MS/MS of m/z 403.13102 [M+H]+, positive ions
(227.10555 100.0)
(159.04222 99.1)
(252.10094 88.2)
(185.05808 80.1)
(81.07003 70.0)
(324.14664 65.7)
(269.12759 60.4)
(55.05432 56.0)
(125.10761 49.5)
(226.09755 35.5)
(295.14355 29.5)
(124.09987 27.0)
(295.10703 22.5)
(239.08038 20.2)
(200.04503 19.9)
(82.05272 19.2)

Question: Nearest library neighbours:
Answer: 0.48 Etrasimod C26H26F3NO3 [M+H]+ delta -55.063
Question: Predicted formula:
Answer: C18H21F3N2O3S
Question: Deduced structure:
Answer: c1(C2(c3cccc(C(F)(F)F)c3)CCCCC2)noc(C(C)S(C)(=O)=O)n1
Question: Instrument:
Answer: Orbitrap ID-X
Question: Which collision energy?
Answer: NCE 30%
